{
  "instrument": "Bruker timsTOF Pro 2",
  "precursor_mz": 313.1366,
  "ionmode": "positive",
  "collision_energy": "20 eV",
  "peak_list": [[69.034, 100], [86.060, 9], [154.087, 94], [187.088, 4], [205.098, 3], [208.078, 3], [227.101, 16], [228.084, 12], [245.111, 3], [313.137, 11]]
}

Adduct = [M+H]+
Neutral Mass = 312.1285
Candidate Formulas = C15H18F2N2O3 (+2.5 ppm), C15H21ClF4 (+8.1 ppm), C10H21FN4O4S (+8.2 ppm); 40 CHNOPSFCl formulas within 10 ppm
Formula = C15H18F2N2O3
Fragments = 228.084 C11H12F2NO2+; 227.101 C11H13F2N2O+; 154.087 C8H12NO2+; 86.060 C4H8NO+; 69.034 C4H5O+
Smiles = O=C(CCCNC(=O)C1CC1)Nc1ccccc1OC(F)F
Name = 4-(cyclopropylformamido)-N-[2-(difluoromethoxy)phenyl]butanamide
